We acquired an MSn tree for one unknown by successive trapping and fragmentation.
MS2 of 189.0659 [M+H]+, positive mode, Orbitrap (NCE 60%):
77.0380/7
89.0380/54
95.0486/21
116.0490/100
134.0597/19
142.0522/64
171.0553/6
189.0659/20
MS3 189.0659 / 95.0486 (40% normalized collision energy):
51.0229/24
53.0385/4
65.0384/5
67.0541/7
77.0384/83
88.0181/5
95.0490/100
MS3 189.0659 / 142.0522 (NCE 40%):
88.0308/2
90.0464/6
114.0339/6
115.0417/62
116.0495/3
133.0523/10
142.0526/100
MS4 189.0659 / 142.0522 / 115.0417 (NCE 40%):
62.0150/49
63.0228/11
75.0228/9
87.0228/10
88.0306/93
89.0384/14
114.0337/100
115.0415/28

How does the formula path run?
C10H9N2O2+, minus CH3O2 gives C9H6N2+, minus CHN gives C8H5N+
Proposed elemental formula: C10H8N2O2. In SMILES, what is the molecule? O=C(O)c1ccn(-c2ccccc2)n1.
